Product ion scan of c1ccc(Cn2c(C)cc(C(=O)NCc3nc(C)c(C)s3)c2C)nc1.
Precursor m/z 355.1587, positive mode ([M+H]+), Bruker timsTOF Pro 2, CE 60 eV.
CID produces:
strong (>30%): 92.0498
medium (5-30%): 198.0795 213.1027 170.0843 144.0808 185.1076 169.0776 65.0389
CCS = 190.8
